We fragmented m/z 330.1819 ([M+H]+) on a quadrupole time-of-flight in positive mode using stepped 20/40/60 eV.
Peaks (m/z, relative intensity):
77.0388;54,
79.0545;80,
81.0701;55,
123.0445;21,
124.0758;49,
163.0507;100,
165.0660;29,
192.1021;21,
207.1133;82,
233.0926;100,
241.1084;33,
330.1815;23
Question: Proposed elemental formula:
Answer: C18H23N3O3
Question: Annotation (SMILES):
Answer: CCCOc1ccc(-c2noc(C3CC(N)C4CC34)n2)cc1OC
